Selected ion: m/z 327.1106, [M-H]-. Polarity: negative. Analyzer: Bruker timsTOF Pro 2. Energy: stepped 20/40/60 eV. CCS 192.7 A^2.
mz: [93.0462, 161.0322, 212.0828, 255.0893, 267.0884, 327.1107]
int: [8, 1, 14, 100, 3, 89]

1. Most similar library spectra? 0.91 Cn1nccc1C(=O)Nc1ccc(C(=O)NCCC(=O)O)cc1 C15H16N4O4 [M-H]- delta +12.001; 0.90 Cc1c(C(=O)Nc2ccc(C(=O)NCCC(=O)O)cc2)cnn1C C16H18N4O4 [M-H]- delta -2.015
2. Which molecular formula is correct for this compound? C16H16N4O4
3. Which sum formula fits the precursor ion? C16H15N4O4-
4. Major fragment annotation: 267.0884 C14H11N4O2-; 255.0893 C13H11N4O2-; 212.0828 C12H10N3O-; 93.0462 C5H5N2-
5. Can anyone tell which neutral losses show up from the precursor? C2H4O2 (acetic acid) to 267.0884
6. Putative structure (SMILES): Cc1nccc(C(=O)Nc2ccc(C(=O)NCCC(=O)O)cc2)n1
